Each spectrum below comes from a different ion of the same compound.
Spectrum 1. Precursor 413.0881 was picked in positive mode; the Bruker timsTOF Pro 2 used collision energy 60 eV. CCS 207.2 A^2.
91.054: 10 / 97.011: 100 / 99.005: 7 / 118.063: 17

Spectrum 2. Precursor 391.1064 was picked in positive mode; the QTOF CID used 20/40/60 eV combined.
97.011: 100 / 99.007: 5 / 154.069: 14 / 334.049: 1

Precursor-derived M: 390.0989 from 413.0881 as [M+Na]+; 390.0991 from 391.1064 as [M+H]+.
What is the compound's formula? C18H19FN4OS2
Top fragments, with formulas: from the [M+H]+ precursor, 154.069 C8H12NS+; 97.011 C5H5S+
Suggested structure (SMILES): CCN(Cc1cccs1)Cc1nnc(C(=O)NCc2ccc(F)cc2)s1
